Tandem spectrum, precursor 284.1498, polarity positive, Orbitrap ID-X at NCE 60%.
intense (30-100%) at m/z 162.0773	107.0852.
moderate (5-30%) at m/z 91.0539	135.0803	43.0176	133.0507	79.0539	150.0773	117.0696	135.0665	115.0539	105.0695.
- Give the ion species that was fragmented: [M+H-H2O]+
- What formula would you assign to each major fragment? 162.0773 C7H8N5+, 135.0803 C9H11O+, 107.0852 C8H11+, 91.0539 C7H7+, 43.0176 C2H3O+
- Which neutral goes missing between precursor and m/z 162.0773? C8H10O
- What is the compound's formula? C15H19N5O2
- Determine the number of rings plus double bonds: 9
- Functional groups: alcohol, furan, imidazole, pyrimidine
- Annotated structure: Cc1cc(C(O)CCNc2ncnc3c2ncn3C)c(C)o1
